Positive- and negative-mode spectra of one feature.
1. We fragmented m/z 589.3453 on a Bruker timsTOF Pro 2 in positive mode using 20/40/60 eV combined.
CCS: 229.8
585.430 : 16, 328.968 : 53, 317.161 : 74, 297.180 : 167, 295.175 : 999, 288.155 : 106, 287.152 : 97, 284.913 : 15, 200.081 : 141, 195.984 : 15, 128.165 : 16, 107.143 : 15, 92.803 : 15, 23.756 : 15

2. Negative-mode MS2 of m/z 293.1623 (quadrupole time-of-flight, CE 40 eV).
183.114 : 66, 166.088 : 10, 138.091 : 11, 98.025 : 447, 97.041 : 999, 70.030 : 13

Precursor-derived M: 294.1690 from 589.3453 as [2M+H]+, 294.1696 from 293.1623 as [M-H]-.
What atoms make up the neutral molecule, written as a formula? C14H22N4O3
For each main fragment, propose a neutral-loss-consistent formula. from the [2M+H]+ precursor, 295.175 C14H23N4O3+
Write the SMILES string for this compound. Cc1noc(CCNC(=O)C2CC(=O)N(CC(C)C)C2)n1
